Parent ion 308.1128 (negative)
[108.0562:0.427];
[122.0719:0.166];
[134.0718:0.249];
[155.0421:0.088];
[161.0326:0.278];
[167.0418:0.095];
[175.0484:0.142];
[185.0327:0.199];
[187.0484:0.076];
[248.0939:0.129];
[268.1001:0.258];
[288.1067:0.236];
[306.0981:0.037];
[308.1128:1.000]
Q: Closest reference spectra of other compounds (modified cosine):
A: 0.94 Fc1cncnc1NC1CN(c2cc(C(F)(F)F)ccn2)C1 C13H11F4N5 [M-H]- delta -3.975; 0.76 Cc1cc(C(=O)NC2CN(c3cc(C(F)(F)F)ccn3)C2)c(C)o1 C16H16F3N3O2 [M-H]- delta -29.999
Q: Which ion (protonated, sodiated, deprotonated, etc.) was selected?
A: [M-H]-
Q: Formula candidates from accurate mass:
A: C14H14F3N5 (-0.2 ppm), C16H20FNO2S (+0.6 ppm), C11H15F4N5O (-3.9 ppm), C19H19NOS (+4.3 ppm), C11H15N7O4 (+4.9 ppm); 14 CHNOPSFCl formulas within 5 ppm
Q: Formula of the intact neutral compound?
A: C14H14F3N5
Q: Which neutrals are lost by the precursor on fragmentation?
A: FH (hydrogen fluoride) to 288.1067
Q: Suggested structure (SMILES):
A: Cc1cc(NC2CN(c3cc(C(F)(F)F)ccn3)C2)ncn1
Q: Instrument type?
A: Orbitrap ID-X
Q: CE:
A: NCE 20%
